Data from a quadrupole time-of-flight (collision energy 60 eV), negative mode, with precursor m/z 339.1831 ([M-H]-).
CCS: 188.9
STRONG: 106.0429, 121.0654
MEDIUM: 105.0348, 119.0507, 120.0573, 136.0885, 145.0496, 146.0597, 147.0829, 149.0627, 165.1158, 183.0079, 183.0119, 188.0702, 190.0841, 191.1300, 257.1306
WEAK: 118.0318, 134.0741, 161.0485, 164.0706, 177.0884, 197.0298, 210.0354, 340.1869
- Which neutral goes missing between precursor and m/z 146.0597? C10H15N3O
- Predicted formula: C19H24N4O2
- Report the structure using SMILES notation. CCc1ccc(O)c(C(=O)N2CCC(c3nnc4n3CCC4)CC2)c1
